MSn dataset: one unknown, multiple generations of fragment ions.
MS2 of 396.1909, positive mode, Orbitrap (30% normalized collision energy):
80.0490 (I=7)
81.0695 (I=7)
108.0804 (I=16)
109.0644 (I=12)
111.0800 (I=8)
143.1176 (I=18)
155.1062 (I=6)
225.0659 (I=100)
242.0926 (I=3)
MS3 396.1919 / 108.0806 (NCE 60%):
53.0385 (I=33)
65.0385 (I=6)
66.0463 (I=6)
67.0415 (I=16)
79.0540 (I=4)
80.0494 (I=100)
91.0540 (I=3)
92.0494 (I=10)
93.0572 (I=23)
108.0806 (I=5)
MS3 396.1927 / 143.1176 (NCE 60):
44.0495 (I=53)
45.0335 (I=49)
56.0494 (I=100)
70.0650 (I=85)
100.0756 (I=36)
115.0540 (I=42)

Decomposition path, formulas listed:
C22H26N3O4+, minus C15H16N2O4 gives C7H10N+
Q: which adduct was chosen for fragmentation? [M+H]+. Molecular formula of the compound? C22H25N3O4. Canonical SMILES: CCOC1CC(NC(=O)c2cccc(NC(=O)c3cccnc3)c2)C12CCCO2.
